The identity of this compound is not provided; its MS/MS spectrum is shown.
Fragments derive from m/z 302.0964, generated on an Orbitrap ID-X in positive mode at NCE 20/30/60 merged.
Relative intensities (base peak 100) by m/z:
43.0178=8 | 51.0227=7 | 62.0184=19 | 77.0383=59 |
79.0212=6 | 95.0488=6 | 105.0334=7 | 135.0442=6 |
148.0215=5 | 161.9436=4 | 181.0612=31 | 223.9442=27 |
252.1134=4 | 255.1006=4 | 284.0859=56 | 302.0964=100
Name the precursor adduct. [M+H]+
Exact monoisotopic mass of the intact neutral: 301.0885
Annotated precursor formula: C15H16N3O2S+
Give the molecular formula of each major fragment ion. 284.0859 C15H14N3OS+; 77.0383 C6H5+; 43.0178 C2H3O+
Annotation, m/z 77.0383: C6H5+
What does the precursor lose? H2O (water) to 284.0859
Are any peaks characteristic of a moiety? 77.0383 = phenyl
Candidate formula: C15H15N3O2S
RDBE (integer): 10
Which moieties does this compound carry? amide; thioether; benzene ring
Q: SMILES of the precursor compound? CSc1ccccc1NC(=O)c1cc2c(nn1)CCOC2
